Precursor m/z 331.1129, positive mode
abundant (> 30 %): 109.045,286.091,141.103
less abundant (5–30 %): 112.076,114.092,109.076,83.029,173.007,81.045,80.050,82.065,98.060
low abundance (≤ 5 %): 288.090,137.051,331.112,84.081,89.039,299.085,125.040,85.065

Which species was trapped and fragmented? [M+H]+. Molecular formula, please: C14H19FN2O4S. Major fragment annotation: 286.091 C13H17FNO3S+; 173.007 C7H6FO2S+; 141.103 C7H13N2O+; 114.092 C6H12NO+; 112.076 C6H10NO+; 109.076 C6H9N2+; 109.045 C7H6F+; 81.045 C4H5N2+. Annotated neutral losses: CH3NO (formamide (or NH3 + CO)) to 286.091. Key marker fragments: 109.045 = fluorobenzyl. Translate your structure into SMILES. COCC1(C(N)=O)CCCN1S(=O)(=O)c1ccc(F)cc1C. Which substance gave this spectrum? 1-(4-fluoro-2-methylbenzenesulfonyl)-2-(methoxymethyl)pyrrolidine-2-carboxamide. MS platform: Bruker timsTOF Pro 2. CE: 20/40/60 eV combined. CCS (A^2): 166.0.
